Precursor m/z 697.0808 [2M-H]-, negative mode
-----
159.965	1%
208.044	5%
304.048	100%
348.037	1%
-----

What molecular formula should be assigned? C16H15NO4S2. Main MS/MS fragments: 304.048 C15H14NO2S2-; 208.044 C10H10NO2S-. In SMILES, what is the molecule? O=C(O)Cc1ccc(S(=O)(=O)N2CC3(CC3)c3ccccc32)s1. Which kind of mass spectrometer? Bruker timsTOF Pro 2. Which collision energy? 20 eV. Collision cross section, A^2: 238.6.
